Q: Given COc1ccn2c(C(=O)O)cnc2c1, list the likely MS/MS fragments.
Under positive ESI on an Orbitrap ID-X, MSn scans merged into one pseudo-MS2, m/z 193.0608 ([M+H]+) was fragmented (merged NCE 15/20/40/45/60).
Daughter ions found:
High [>30%]: 106.052 193.061
Mid [5-30%]: 134.047 149.071 150.042 178.037
Low [<5%]: 52.031 79.042 105.045 126.055 133.040
